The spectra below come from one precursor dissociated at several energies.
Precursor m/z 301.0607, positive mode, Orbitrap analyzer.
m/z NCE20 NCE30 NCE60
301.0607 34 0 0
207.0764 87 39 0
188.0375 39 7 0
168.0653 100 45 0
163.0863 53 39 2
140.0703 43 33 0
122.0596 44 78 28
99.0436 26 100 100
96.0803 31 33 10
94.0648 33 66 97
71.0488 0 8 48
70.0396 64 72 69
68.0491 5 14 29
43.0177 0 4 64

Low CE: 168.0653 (C8H10NO3+) most intense. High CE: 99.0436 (C5H7O2+) most intense.
- Ionization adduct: [M+H]+
- What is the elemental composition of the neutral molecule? C10H12N4O5S
- Which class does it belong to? Organic acids and derivatives > Carboxylic acids and derivatives > Amino acids, peptides, and analogues
- State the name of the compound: Tazobactam
- SMILES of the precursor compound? O=C1CC2N1C(C(=O)O)C(C)(Cn1ccnn1)S2(=O)=O
